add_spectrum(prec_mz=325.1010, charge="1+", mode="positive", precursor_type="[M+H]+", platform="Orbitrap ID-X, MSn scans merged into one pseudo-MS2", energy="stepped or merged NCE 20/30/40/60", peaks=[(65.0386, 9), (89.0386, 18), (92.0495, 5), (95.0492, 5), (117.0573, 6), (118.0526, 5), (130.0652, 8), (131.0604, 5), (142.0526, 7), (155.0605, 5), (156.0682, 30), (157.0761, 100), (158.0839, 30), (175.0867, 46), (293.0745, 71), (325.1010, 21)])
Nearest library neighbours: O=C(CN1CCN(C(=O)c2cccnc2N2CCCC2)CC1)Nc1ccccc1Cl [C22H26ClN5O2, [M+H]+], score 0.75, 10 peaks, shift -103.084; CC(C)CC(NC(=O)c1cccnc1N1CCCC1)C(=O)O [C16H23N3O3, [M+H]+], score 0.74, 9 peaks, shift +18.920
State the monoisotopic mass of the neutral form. 324.0932
Elemental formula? C18H16N2O2S
Give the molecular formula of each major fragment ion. 293.0745 C17H13N2OS+; 158.0839 C10H10N2+; 157.0761 C10H9N2+; 156.0682 C10H8N2+; 155.0605 C10H7N2+; 142.0526 C9H6N2+; 95.0492 C6H7O+; 89.0386 C7H5+
Double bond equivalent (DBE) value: 12
2D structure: COC(=O)c1ccccc1SCc1nc2ccccc2nc1C
Identify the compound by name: methyl 2-{[(3-methylquinoxalin-2-yl)methyl]sulfanyl}benzoate
